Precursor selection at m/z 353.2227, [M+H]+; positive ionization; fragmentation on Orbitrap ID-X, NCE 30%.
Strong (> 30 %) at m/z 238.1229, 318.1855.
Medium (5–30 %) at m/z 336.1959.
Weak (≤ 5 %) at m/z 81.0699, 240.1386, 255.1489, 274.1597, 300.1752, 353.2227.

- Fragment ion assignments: 336.1959 C22H26NO2+; 318.1855 C22H24NO+; 238.1229 C16H16NO+
- Interpret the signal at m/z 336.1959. C22H26NO2+
- Losses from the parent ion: H3N (ammonia) to 336.1959
- Molecular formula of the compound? C22H28N2O2
- Predicted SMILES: CC(C)c1ccc(-c2ccc(NC3CCC(O)CC3)c(C(N)=O)c2)cc1
- Compound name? Grp94 Inhibitor-1
